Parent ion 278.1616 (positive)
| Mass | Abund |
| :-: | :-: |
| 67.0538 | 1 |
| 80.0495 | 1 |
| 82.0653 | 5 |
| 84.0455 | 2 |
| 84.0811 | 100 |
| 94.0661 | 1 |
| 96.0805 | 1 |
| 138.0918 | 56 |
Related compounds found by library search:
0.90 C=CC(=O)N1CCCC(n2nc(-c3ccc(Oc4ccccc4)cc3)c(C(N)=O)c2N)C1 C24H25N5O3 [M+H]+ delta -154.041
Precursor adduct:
[M+H]+
Give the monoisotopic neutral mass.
277.1539
What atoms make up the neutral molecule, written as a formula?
C13H19N5O2
Assign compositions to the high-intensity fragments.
138.0918 C8H12NO+, 84.0811 C5H10N+, 82.0653 C5H8N+
Give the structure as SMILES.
CC(=O)N1CC(C(=O)N2CCCC2Cn2ccnn2)C1
What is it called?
1-{3-[(2S)-2-[(1H-1,2,3-triazol-1-yl)methyl]pyrrolidine-1-carbonyl]azetidin-1-yl}ethan-1-one
MS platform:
Bruker timsTOF Pro 2
Collision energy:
60 eV
CCS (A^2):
153.8
